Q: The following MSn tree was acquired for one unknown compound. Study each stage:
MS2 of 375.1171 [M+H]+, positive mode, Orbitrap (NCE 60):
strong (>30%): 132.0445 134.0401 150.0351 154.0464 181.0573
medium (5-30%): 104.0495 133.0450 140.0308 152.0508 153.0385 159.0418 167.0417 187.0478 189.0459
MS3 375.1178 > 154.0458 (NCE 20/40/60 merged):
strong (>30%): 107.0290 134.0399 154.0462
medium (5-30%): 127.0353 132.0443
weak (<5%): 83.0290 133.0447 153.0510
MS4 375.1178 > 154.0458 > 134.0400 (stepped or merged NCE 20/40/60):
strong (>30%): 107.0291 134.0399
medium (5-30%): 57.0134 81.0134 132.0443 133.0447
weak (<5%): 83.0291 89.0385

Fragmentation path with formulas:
C17H14F3N6O+ -(C9H8FN5O)-> C8H6F2N+ -(FH)-> C8H5FN+
Assigned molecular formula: C17H13F3N6O
Any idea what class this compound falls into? Azoles / Tetrazoles
Structure, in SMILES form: c1ccccc1-c1nnn(CC(=O)NN=Cc2ccccc2C(F)(F)F)n1
